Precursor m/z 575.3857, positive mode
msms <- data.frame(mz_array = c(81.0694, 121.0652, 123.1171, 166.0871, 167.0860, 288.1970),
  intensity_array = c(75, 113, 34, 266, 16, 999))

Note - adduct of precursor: [2M+H]+
Determine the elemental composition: C18H25NO2
Determine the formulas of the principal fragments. 288.1970 C18H26NO2+, 166.0871 C9H12NO2+, 123.1171 C9H15+, 121.0652 C8H9O+, 81.0694 C6H9+
Determine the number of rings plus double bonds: 7
Write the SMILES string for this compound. COc1ccc(CC(=O)NC(C)C2CC3CCC2C3)cc1
What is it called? N-(1-{bicyclo[2.2.1]heptan-2-yl}ethyl)-2-(4-methoxyphenyl)acetamide
Instrument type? Bruker timsTOF Pro 2
CE: 20/40/60 eV combined
CCS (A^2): 256.8
